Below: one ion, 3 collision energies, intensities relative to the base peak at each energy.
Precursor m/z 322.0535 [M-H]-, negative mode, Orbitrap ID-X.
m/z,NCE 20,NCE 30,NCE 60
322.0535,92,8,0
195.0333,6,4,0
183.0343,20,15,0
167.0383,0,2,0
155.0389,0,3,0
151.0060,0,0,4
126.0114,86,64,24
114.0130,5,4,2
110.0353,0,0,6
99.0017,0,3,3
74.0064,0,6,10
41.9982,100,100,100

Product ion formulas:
183.0343 C6H7N4OS-; 126.0114 C6H5ClN-; 41.9982 CNO-
Which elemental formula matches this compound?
C13H14ClN5OS
Molecular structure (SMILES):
N(C(=O)Nc1cccc(Cl)c1)C1CN(c2nnc(C)s2)C1
